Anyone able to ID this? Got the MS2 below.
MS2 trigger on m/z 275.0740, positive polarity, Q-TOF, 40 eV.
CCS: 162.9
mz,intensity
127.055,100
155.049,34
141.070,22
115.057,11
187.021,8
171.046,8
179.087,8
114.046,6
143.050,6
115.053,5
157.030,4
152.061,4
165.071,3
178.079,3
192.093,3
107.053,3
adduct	[M+H-H2O]+
precursor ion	C15H15O3S+
formula	C15H16O4S
rdbe	8
name	2-(naphthalene-2-sulfonyl)pentanoic acid
smiles	CCCC(C(=O)O)S(=O)(=O)c1ccc2ccccc2c1
